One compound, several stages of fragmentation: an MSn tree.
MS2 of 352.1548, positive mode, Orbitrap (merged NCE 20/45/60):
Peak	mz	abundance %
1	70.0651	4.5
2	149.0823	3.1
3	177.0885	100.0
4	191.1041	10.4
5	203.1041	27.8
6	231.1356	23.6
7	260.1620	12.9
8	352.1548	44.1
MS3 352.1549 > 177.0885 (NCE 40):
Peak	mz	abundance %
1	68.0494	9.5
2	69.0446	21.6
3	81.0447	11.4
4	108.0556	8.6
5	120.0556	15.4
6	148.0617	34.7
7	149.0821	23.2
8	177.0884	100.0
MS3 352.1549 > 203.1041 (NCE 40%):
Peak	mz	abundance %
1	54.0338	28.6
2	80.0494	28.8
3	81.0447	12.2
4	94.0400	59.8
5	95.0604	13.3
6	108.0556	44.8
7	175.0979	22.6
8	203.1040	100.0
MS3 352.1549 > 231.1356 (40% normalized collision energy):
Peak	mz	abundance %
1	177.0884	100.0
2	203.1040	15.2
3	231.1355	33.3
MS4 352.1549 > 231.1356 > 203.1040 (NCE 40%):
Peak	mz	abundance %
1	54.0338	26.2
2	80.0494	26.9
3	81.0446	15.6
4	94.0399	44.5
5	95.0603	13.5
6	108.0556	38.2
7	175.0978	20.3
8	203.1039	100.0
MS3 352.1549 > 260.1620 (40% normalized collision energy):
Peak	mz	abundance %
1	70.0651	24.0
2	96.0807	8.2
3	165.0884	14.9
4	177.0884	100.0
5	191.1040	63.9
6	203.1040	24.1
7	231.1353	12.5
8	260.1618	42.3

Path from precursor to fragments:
C14H22N7O2S+ -(C7H13NO2S)-> C7H9N6+
C14H22N7O2S+ -(C5H11NO2S)-> C9H11N6+
C14H22N7O2S+ -(C3H7NO2S)-> C11H15N6+ -(C2H4)-> C9H11N6+
C14H22N7O2S+ -(C2H4O2S)-> C12H18N7+
What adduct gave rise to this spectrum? [M+H]+. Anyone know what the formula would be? C14H21N7O2S. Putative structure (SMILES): Cn1c(-c2ccn[nH]2)nnc1N1CCC(N2CCCS2(=O)=O)CC1.
